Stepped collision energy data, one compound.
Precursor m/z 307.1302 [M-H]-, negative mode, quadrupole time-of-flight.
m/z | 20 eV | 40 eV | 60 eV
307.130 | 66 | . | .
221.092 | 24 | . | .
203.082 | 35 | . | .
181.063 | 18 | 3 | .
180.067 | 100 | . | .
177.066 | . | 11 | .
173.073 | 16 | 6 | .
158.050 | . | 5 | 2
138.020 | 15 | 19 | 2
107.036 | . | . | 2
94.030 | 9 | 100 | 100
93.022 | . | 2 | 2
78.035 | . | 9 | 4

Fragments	221.092 C11H13N2O3-; 203.082 C11H11N2O2-; 181.063 C8H9N2O3-; 177.066 C9H9N2O2-; 173.073 C10H9N2O-; 138.020 C6H4NO3-; 94.030 C5H4NO-
Formula	C15H20N2O5
Smiles	CC(C)Oc1cccnc1C(=O)N1CCOC(CC(=O)O)C1
